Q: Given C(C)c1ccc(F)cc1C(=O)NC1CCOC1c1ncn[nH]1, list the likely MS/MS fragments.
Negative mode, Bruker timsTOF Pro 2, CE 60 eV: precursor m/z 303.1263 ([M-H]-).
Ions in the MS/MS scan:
# abundant
68.0255 [C2H2N3-] / 82.0410 [C3H4N3-] / 96.0202 [C3H2N3O-] / 106.0413 [C5H4N3-] / 108.0570 [C5H6N3-]
# less abundant
80.0502 / 81.0331 / 94.0416 [C4H4N3-] / 95.0301 [C6H4F-] / 98.0358 [C3H4N3O-] / 107.0362 [C4H3N4-] / 118.0434 / 149.0482 / 175.0512 / 179.0508 [C10H8FO2-] / 182.0553 / 190.0649 / 213.0836 / 214.0772
